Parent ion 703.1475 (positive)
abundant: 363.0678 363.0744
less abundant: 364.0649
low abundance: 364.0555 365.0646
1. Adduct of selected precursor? [2M+Na]+
2. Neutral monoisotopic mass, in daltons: 340.0806
3. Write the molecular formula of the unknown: C14H14F2N4O2S
4. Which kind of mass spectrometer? Bruker timsTOF Pro 2
5. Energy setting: 40 eV
6. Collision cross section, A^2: 239.4
